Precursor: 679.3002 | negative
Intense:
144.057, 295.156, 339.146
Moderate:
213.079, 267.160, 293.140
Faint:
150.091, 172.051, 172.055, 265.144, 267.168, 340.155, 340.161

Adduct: [2M-H]-
Neutral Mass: 340.1535
Formula: C18H20N4O3
Smiles: O=C(O)C1CC2CCCCC2N1C(=O)c1ccc(-c2ncn[nH]2)cc1
Instrument: Bruker timsTOF Pro 2
Collision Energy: 60 eV
Ccs: 254.2
